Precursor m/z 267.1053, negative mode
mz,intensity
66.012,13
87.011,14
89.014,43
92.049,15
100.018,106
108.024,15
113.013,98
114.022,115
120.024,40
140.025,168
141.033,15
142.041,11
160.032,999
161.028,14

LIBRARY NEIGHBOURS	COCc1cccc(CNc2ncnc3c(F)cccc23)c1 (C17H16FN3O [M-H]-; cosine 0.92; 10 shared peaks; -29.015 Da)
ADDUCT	[M-H]-
CANDIDATE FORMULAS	C15H13FN4 (+0.6 ppm), C11H21FO4S (-7.0 ppm), C9H15F3N4O2 (-8.0 ppm), C8H18FN4O3P (+9.4 ppm); 21 CHNOPSFCl formulas within 10 ppm
FORMULA	C15H13FN4
FRAGMENTS	160.032 C8H3FN3-, 140.025 C8H2N3-
RDBE	11
NAME	8-fluoro-N-[(5-methylpyridin-3-yl)methyl]quinazolin-4-amine
SMILES	Cc1cncc(CNc2ncnc3c(F)cccc23)c1
INSTRUMENT	Bruker timsTOF Pro 2
COLLISION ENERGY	60 eV
CCS	173.8
